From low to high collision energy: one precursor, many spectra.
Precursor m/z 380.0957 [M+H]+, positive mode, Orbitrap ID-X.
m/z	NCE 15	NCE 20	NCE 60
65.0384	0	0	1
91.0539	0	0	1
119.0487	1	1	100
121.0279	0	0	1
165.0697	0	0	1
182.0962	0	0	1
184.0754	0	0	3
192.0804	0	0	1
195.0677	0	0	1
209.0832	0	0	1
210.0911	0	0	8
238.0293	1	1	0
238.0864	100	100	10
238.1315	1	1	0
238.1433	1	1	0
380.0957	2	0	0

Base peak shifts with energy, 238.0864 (C15H12NO2+) first, then 119.0487 (C8H7O+) at the top of the ramp.
{"fragments": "238.0864 C15H12NO2+; 119.0487 C8H7O+", "formula": "C21H17NO4S", "smiles": "Cc1ccc(C(=O)Nc2cccc(C(=O)OCC(=O)c3cccs3)c2)cc1"}
